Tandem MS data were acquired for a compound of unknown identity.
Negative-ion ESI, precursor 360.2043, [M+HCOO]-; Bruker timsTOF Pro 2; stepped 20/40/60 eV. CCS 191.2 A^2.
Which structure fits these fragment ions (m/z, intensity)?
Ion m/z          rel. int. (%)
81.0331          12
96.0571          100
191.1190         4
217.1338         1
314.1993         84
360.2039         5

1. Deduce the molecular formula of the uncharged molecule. C17H25N5O
2. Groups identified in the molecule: urea, benzene ring
3. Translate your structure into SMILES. c1nnc(CC)n1CCNC(=O)NC(C)(C)c1cccc(C)c1
4. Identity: 3-[2-(3-ethyl-4H-1,2,4-triazol-4-yl)ethyl]-1-[2-(3-methylphenyl)propan-2-yl]urea
